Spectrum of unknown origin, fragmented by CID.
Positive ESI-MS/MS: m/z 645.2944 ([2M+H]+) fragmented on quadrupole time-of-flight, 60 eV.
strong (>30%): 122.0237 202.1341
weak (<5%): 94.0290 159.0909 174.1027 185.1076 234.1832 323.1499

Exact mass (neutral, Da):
322.1430
Give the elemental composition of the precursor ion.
C36H37N8O4+
MS2 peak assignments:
202.1341 C12H16N3+; 122.0237 C6H4NO2+
Fragment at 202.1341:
C12H16N3+
State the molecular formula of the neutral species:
C18H18N4O2
Rings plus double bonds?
12
Functional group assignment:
amide, aniline nitrogen, nitrile, benzene ring, pyridine
SMILES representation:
N#Cc1ccccc1N1CCCN(C(=O)c2ccc(O)nc2)CC1
